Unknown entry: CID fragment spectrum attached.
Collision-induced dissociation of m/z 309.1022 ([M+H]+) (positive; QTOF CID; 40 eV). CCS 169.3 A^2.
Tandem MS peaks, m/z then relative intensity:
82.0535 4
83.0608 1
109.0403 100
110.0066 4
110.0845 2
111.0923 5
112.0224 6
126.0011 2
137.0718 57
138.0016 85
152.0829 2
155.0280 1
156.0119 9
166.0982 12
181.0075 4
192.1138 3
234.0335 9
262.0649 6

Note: [M+H]+ assumed; M = 309.1022 - 1.0073 = 308.0949 Da.
The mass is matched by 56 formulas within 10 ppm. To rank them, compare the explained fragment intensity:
C13H16N4O3S +2.0 ppm, 93%
C8H17ClN8OS +4.8 ppm, 93%
C10H17FN4O4S -1.7 ppm, 92%
C11H21N2O4PS -3.4 ppm, 86%
Rather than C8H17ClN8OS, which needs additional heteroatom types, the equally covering C13H16N4O3S is selected (+2.0 ppm, RDBE 8).
Subformula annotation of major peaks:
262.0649 C12H12N3O2S+, loss of CH5NO
181.0075 C7H5N2O2S+, loss of C6H12N2O
166.0982 C8H12N3O+, loss of C5H5NO2S
156.0119 C6H6NO2S+, loss of C7H11N3O
138.0016 C6H4NOS+, loss of C7H13N3O2
137.0718 C7H9N2O+, loss of C6H8N2O2S
112.0224 C5H6NS+, loss of C8H11N3O3
111.0923 C6H11N2+, loss of C7H6N2O3S
109.0403 C5H5N2O+, loss of C8H12N2O2S
Matched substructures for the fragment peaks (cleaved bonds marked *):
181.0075 *C(=O)NCCc1nc(C(*)=O)cs1
166.0982 *CNC(=O)c1cc(C)nn1CC
156.0119 *CCc1nc(C(=O)O)cs1
138.0016 *CCc1nc(C(*)=O)cs1
Structure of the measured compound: 2-{2-[(1-ethyl-3-methyl-1H-pyrazol-5-yl)formamido]ethyl}-1,3-thiazole-4-carboxylic acid, C13H16N4O3S, CCn1nc(C)cc1C(=O)NCCc1nc(C(=O)O)cs1.
